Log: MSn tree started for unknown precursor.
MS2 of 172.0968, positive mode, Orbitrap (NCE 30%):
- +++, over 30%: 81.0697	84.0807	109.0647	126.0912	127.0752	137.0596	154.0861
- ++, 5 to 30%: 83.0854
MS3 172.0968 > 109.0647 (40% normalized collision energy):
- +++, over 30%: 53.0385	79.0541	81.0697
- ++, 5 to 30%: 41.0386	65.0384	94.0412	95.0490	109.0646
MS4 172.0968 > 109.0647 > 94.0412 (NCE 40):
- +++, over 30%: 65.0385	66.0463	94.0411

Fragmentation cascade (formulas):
C8H14NO3+ -(CH5NO2)-> C7H9O+ -(CH3)-> C6H6O+
ADDUCT: [M+H]+
FORMULA: C8H13NO3
SMILES: C1(C)(CCC(=O)O)CCC(=O)N1
